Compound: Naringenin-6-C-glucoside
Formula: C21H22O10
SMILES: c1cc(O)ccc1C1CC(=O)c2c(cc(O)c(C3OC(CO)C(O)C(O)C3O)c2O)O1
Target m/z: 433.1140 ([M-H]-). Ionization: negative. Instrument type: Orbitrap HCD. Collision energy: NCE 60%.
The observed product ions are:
tall, over 30%: 119.050 [C8H7O-],125.024 [C6H5O3-]
medium, 5 to 30%: 65.003 [C4HO-],81.035 [C5H5O-],83.014 [C4H3O2-],93.035 [C6H5O-],97.029 [C5H5O2-],107.014 [C6H3O2-],121.029 [C7H5O2-],123.009 [C6H3O3-],137.024 [C7H5O3-],143.050,145.030 [C9H5O2-],149.024 [C8H5O3-],151.004 [C7H3O4-],163.004 [C8H3O4-],165.019 [C8H5O4-],177.019 [C9H5O4-],187.040 [C11H7O3-],193.014 [C9H5O5-]
